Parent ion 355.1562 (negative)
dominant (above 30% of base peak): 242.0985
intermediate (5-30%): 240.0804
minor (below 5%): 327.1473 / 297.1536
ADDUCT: [M-H]-
NEUTRAL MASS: 356.1637
FORMULA: C22H20N4O
GROUPS: amide; nitrile; benzene ring
SMILES: CC(C)N(Cc1ccc(C#N)cc1)C(=O)c1cnnc(-c2ccccc2)c1
NAME: N-[(4-cyanophenyl)methyl]-6-phenyl-N-(propan-2-yl)pyridazine-4-carboxamide
INSTRUMENT: Bruker timsTOF Pro 2
COLLISION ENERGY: 20/40/60 eV combined
CCS: 198.1
